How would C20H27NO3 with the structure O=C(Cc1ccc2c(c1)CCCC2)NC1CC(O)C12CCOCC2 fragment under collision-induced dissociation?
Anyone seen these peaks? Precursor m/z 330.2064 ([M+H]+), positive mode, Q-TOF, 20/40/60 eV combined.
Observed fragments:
**+++ (>30%)** 140.107	145.102	330.207
**++ (5-30%)** 91.055	93.070	105.070	117.070	123.081	130.078	158.118	190.123	312.196
Collision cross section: 181.2
